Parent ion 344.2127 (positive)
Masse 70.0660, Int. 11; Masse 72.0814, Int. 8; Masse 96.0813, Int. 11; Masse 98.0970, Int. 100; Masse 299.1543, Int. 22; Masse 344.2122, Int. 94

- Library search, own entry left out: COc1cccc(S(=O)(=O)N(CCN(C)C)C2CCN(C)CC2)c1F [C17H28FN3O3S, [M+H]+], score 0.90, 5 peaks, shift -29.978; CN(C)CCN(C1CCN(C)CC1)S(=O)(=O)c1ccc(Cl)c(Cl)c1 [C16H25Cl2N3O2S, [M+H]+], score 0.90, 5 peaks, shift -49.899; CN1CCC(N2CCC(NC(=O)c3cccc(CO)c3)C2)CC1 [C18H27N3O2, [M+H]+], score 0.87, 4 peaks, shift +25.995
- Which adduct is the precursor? [M+H]+
- Neutral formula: C15H29N5O2S
- Which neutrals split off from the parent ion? C2H7N (dimethylamine or ethylamine) to 299.1543
- Connectivity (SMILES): Cc1nc(S(=O)(=O)N(CCN(C)C)C2CCN(C)CC2)cn1C
- Instrument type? Bruker timsTOF Pro 2
- Which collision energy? 20/40/60 eV combined
- Collision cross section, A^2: 180.2
